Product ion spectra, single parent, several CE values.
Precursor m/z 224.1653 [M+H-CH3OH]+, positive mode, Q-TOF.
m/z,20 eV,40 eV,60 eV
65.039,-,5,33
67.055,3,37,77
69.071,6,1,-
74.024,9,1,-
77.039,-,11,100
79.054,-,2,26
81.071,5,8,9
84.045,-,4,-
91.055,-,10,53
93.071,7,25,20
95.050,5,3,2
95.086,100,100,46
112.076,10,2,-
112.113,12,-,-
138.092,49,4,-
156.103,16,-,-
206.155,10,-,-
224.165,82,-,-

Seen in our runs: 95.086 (C7H11+) tops the low-energy scan, 77.039 (C6H5+) tops the high-energy scan.
1. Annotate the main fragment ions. 156.103 C8H14NO2+; 138.092 C8H12NO+; 112.113 C7H14N+; 112.076 C6H10NO+; 95.086 C7H11+; 93.071 C7H9+; 91.055 C7H7+; 79.054 C6H7+
2. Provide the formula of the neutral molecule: C14H25NO3
3. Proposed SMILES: COC1(CC(=O)NCC2(CO)CCCC2)CCC1
